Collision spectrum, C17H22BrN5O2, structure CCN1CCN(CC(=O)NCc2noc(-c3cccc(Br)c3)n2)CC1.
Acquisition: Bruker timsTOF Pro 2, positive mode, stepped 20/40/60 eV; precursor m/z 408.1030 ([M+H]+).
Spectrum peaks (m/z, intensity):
| m/z | rel. int. |
|---|---|
| 70.0659 | 12 |
| 84.0816 | 31 |
| 98.0845 | 8 |
| 112.1001 | 5 |
| 127.1234 | 61 |
| 408.1037 | 100 |
